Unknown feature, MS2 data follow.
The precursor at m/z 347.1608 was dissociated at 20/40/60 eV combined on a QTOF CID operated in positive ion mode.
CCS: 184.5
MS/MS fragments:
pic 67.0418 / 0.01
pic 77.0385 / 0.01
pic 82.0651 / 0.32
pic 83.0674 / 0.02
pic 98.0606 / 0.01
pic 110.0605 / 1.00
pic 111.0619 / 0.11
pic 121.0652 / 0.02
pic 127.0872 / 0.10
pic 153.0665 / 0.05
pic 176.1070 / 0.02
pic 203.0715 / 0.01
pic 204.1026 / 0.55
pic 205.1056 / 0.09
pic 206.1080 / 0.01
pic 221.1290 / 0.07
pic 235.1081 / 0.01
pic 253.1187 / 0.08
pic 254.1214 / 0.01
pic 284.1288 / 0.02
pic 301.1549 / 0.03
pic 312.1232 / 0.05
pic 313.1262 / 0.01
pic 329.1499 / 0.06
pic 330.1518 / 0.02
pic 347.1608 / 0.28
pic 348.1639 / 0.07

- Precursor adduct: [M+H]+
- Neutral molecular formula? C18H22N2O5
- Please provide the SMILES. O=C(O)C1CCC1C(=O)NC1CC(=O)N(CCOc2ccccc2)C1
